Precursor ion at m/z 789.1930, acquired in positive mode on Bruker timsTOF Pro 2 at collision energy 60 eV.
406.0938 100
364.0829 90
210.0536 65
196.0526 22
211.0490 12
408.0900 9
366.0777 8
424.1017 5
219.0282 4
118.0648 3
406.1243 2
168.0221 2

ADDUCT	[2M+Na]+
NEUTRAL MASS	383.1037
FORMULA	C20H18ClN3O3
PRECURSOR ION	C40H36Cl2N6NaO6+
RDBE	13
SMILES	c12ccccc1N(C(C)=O)C(c1nc(-c3ccc(OCC)c(Cl)c3)no1)C2
